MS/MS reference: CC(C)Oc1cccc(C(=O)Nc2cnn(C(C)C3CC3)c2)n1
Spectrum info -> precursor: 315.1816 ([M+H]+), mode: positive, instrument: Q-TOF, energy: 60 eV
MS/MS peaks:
Mass | relative abundance
:-: | :-:
66.035 | 0.10
94.029 | 1.00
112.040 | 0.03
122.024 | 0.04
187.062 | 0.10
